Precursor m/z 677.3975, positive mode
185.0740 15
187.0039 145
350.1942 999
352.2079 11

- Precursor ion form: [2M+Na]+
- Top-ranked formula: C17H29NO5
- Major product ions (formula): 350.1942 C17H29NNaO5+
- Which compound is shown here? methyl 1-{N-methyl-2-[(oxan-2-yl)methoxy]propanamido}cyclopentane-1-carboxylate
- Structure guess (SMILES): COC(=O)C1(N(C)C(=O)C(C)OCC2CCCCO2)CCCC1
- Instrument: Bruker timsTOF Pro 2
- CE: 60 eV
- Collision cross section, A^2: 247.2
